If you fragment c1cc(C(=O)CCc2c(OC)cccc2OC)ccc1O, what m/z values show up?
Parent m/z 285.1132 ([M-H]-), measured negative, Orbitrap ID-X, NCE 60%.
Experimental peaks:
ion at 41.0028, 0.03 = C2HO- / ion at 82.0053, 0.05 / ion at 92.0261, 1.00 = C6H4O- / ion at 93.0339, 0.07 = C6H5O- / ion at 95.0131, 0.17 / ion at 106.0417, 0.09 = C7H6O- / ion at 107.0494, 0.03 = C7H7O- / ion at 108.0210, 0.55 / ion at 117.0339, 0.03 = C8H5O- / ion at 120.0209, 0.38 = C7H4O2- / ion at 134.0365, 0.20 = C8H6O2- / ion at 135.0444, 0.02 = C8H7O2- / ion at 147.0443, 0.11 = C9H7O2- / ion at 161.0237, 0.02
